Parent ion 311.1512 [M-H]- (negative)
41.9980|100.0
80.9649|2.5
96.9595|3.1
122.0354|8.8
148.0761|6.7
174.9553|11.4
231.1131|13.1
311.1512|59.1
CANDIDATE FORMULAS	C17H20N4O2 (-0.5 ppm), C12H21ClN8 (+2.3 ppm), C11H26Cl2N6 (-3.6 ppm), C16H24O6 (+3.8 ppm), C14H26F2O3S (+4.5 ppm); 17 CHNOPSFCl formulas within 5 ppm
FORMULA	C17H20N4O2
FRAGMENTS	231.1131 C13H15N2O2-; 148.0761 C9H10NO-; 122.0354 C5H4N3O-; 41.9980 CNO-
GROUPS	amide, benzene ring
SMILES	Cc1ccc(C(=O)NCCCNC(=O)c2cnccn2)cc1C
INSTRUMENT	Orbitrap ID-X
COLLISION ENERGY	NCE 30
